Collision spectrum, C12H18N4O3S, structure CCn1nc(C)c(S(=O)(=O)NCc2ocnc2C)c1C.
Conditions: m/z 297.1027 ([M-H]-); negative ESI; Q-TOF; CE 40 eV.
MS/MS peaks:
  77.9658,13% NO2S-
  82.0306,38% C4H4NO-
  94.0517,4%
  95.0614,5% C5H7N2-
  123.0921,100% C7H11N2-
  174.0333,17% C5H8N3O2S-
  174.0401,2%
  187.0544,20% C7H11N2O2S-
  202.0652,100% C7H12N3O2S-
Collision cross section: 168.1
